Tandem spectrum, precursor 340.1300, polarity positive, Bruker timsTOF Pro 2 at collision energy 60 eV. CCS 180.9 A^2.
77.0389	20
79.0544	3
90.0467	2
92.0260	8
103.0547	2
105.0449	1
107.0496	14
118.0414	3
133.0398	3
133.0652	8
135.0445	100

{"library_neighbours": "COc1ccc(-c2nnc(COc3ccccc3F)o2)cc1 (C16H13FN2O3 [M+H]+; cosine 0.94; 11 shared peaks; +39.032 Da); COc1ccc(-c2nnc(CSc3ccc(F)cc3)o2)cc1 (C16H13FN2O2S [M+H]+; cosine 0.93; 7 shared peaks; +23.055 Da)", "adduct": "[M+H]+", "candidate_formulas": "C18H17N3O4 (+2.4 ppm), C16H22FN3S2 (-3.5 ppm), C10H19ClF5N5 (-6.5 ppm); 61 CHNOPSFCl formulas within 10 ppm", "formula": "C18H17N3O4", "smiles": "CNC(=O)c1cccc(OCc2nnc(-c3ccc(OC)cc3)o2)c1"}
